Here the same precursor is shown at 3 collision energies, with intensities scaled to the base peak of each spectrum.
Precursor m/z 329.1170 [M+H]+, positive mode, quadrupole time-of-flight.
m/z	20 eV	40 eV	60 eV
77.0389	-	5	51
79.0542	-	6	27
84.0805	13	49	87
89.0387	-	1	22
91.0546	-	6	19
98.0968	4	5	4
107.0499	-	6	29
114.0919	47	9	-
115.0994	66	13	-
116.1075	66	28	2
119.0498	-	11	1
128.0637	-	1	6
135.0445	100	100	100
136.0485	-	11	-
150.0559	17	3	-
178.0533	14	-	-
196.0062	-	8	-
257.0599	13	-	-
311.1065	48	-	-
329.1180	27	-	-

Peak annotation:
311.1065 C14H19N2O4S+, 257.0599 C10H13N2O4S+, 178.0533 C6H12NO3S+, 150.0559 C8H8NO2+, 135.0445 C8H7O2+, 119.0498 C8H7O+, 116.1075 C6H14NO+, 115.0994 C6H13NO+
What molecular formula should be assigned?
C14H20N2O5S
Report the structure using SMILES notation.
CC1(C)CN(S(=O)(=O)NCc2cccc(C(=O)O)c2)CCO1
